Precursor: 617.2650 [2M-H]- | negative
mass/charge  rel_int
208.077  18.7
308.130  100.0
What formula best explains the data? C19H19NO3. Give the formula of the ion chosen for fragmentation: C38H37N2O6-. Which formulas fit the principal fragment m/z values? 308.130 C19H18NO3-; 208.077 C14H10NO-. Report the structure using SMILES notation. CC(NC(=O)c1ccc2c(c1)Cc1ccccc1-2)C(C)C(=O)O. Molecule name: 3-[(9H-fluoren-2-yl)formamido]-2-methylbutanoic acid. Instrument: Bruker timsTOF Pro 2. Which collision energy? 40 eV. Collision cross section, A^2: 240.7.
